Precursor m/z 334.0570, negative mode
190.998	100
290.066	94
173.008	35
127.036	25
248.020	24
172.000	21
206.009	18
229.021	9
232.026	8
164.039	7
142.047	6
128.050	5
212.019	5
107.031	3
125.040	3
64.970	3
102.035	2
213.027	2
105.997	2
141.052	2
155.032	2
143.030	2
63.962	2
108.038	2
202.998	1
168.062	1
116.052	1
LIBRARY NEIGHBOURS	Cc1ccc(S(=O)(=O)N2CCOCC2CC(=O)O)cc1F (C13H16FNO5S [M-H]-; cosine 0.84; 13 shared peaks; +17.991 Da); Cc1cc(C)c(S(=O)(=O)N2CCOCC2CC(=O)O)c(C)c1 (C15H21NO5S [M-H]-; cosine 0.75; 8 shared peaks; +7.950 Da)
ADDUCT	[M-H]-
FORMULA	C13H15F2NO5S
PRECURSOR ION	C13H14F2NO5S-
FRAGMENTS	290.066 C12H14F2NO3S-; 248.020 C9H8F2NO3S-; 229.021 C9H8FNO3S-; 190.998 C7H5F2O2S-; 173.008 C7H6FO2S-; 172.000 C7H5FO2S-; 164.039 C5H10NO3S-; 127.036 C7H5F2-
SMILES	O=C(O)CC1COCCN1S(=O)(=O)c1cccc(C(F)F)c1
NAME	2-{4-[3-(difluoromethyl)benzenesulfonyl]morpholin-3-yl}acetic acid
INSTRUMENT	Bruker timsTOF Pro 2
COLLISION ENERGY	40 eV
CCS	173.0
